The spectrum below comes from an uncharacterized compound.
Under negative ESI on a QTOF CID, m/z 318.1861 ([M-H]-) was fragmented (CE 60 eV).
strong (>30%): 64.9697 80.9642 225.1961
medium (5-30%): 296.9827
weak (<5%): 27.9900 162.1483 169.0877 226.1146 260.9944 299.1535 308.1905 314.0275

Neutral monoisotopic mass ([M-H]-): 318.1861 + 1.0073 = 319.1934 Da
10 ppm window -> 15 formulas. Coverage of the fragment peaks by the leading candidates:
C14H29N3O3S +1.3 ppm, 91%
C14H27ClFN5 -1.6 ppm, 44%
C16H30ClNO3 +6.1 ppm, 28%
C12H26FN7S -6.5 ppm, 47%
C14H26FN3O4 +8.3 ppm, 47%
m/z 64.9697 fits HO2S- from C14H29N3O3S but has no sub-formula in C12H26FN7S.
Going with C14H29N3O3S here - most fragments fit it, +1.3 ppm off, RDBE 2.
Reading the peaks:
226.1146 C11H18N2OS-, loss of C3H10NO2
225.1961 C13H25N2O-, loss of CH3NO2S
64.9697 HO2S-, loss of C14H27N3O
Substructures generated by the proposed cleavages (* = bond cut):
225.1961 *NCC(=O)NC1CCC(C(C)(C)CC)CC1
Final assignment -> N-[4-(2-methylbutan-2-yl)cyclohexyl]-2-[(methylsulfamoyl)amino]acetamide, C14H29N3O3S, CCC(C)(C)C1CCC(NC(=O)CNS(=O)(=O)NC)CC1
